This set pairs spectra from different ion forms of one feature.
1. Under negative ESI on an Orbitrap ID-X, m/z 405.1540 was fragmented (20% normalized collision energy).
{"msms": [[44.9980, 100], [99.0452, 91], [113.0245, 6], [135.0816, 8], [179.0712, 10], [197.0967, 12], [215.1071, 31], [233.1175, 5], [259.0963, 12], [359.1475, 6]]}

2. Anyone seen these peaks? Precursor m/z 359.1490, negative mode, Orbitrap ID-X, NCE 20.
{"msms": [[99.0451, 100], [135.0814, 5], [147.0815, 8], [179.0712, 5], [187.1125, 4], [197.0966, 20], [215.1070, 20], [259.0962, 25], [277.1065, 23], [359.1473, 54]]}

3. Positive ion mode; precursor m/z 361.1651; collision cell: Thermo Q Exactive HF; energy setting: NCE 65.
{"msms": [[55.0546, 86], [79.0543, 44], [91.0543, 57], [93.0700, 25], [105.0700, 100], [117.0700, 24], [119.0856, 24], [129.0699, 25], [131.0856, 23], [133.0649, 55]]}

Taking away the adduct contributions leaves 360.1558 from 405.1540 as [M+HCOO]-; 360.1563 from 359.1490 as [M-H]-; 360.1578 from 361.1651 as [M+H]+.
{"formula": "C20H24O6", "fragments": "from the [M+HCOO]- precursor, 259.0963 C15H15O4-; 215.1071 C14H15O2-; 197.0967 C14H13O-; 99.0452 C5H7O2-; 44.9980 CHO2-", "smiles": "C=C1C(=O)OC2CC(C)=CC(=O)C=C(C)C(OC(=O)C(C)=CC)C(O)C12"}
